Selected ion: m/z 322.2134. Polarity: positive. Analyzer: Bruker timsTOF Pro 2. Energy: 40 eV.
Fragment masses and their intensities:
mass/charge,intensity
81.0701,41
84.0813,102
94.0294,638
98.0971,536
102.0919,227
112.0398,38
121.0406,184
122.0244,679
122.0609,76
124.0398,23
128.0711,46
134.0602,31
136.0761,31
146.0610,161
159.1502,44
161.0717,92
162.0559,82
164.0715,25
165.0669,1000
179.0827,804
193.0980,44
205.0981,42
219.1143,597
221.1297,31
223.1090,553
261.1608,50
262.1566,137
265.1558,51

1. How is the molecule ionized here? [M+H]+
2. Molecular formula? C17H27N3O3
3. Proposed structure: CC(C)Oc1cccnc1C(=O)N1CC(C)N(CCO)C(C)C1
